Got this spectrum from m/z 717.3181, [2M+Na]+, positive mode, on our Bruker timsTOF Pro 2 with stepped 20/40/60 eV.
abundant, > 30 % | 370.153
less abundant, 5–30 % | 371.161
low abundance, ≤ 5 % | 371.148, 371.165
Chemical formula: C21H21N3O2
Peak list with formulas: 370.153 C21H21N3NaO2+
